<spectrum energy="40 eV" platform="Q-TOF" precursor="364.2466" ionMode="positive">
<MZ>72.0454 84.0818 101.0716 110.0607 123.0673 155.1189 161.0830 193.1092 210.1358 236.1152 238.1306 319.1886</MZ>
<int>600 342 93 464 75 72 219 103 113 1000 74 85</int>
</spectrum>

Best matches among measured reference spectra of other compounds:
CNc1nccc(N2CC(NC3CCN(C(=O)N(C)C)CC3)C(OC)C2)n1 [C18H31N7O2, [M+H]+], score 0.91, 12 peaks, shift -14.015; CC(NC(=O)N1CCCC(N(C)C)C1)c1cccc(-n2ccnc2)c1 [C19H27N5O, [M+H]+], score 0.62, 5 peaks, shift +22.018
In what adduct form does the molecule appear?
[M+H]+
Which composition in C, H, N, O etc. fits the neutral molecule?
C17H29N7O2
Tentative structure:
c1cnc(N)nc1N1CC(NC2CCN(C(=O)N(C)C)CC2)C(OC)C1
